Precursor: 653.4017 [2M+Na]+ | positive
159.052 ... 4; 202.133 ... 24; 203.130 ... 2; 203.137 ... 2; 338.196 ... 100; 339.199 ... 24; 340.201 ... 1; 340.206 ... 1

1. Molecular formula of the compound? C17H25N5O
2. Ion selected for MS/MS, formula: C34H50N10NaO2+
3. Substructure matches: amide, piperidine, pyrazole
4. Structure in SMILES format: CCCc1cc(C(=O)N2CCCCC2Cn2cc(C)cn2)[nH]n1
5. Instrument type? Bruker timsTOF Pro 2
6. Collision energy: 60 eV
7. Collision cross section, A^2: 263.8
